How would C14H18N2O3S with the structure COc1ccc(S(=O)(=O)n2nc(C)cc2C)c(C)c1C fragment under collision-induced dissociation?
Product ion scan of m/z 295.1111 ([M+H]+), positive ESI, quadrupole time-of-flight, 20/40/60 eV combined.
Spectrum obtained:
mz,Rel. Int.
199.043,100
105.071,76
135.081,58
91.055,48
107.087,28
77.040,27
151.076,26
79.056,24
103.055,16
115.055,12
120.058,12
105.035,11
117.071,9
163.087,6
119.050,4
295.113,4
Ion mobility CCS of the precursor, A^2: 163.6
